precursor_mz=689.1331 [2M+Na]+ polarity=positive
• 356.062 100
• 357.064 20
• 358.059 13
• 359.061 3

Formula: C14H15N5OS2
Precursor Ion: C28H30N10NaO2S4+
Instrument: Bruker timsTOF Pro 2
Collision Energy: 40 eV
Ccs: 244.5
